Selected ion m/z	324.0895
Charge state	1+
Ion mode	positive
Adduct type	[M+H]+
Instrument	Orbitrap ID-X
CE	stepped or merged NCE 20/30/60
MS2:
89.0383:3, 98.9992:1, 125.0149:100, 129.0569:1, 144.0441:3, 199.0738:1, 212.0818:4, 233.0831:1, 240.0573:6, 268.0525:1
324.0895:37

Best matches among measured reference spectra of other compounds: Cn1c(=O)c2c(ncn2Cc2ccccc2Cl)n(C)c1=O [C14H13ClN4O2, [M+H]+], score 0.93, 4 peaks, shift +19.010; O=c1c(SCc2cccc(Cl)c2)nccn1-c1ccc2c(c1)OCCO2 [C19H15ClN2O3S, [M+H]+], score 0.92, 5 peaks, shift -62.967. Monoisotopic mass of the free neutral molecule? 323.0825. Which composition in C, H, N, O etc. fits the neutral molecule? C18H14ClN3O. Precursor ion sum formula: C18H15ClN3O+. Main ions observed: 240.0573 C15H11ClN+; 212.0818 C12H10N3O+; 125.0149 C7H6Cl+. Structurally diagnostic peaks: 125.0149 = chlorobenzyl. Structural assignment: Cc1nnc(-c2cc3ccccc3n2Cc2ccccc2Cl)o1.
